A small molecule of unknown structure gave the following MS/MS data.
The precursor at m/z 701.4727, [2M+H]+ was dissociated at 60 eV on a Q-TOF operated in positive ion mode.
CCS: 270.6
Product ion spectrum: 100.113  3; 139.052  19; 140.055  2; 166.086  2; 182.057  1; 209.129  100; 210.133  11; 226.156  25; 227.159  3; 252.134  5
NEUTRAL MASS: 350.2318
PRECURSOR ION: C36H61N8O6+
FORMULA: C18H30N4O3
SMILES: N(C(=O)NCCNC(=O)c1cc(C(CC)CC)no1)C1CCCCC1
